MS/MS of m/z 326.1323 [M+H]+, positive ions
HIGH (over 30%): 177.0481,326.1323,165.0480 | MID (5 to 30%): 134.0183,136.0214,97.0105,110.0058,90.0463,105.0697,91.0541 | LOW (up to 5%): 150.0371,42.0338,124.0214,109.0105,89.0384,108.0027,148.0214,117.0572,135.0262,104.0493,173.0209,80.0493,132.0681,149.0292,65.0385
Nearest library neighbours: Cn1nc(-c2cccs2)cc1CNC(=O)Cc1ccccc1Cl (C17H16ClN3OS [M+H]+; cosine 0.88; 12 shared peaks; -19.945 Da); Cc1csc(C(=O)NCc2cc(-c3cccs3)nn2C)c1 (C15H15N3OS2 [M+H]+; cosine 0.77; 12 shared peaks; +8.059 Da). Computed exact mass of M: 325.1249. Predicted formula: C18H19N3OS. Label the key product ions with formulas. 177.0481 C9H9N2S+; 165.0480 C8H9N2S+; 105.0697 C8H9+; 91.0541 C7H7+; 90.0463 C7H6+. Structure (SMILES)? Cn1nc(-c2cccs2)cc1CNC(=O)CCc1ccccc1. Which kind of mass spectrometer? Orbitrap ID-X, MSn scans merged into one pseudo-MS2. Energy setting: NCE 20/30/40/60 merged.
